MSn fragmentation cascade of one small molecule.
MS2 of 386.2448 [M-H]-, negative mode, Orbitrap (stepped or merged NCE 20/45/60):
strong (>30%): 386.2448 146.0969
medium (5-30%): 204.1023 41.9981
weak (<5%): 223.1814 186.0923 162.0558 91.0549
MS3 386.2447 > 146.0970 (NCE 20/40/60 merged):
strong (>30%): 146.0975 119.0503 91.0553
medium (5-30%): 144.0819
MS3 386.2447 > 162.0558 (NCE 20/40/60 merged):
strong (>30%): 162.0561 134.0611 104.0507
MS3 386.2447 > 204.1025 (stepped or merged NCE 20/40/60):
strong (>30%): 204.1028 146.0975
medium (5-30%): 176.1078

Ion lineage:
C22H32N3O3- -(C12H20N2O3)-> C10H12N-
C22H32N3O3- -(C13H24N2O)-> C9H8NO2-
C22H32N3O3- -(C10H18N2O)-> C12H14NO2-
FORMULA: C22H33N3O3
SMILES: CC1OCC(=O)N(Cc2ccccc2)C1C(=O)NC1CC(C)(C)NC(C)(C)C1
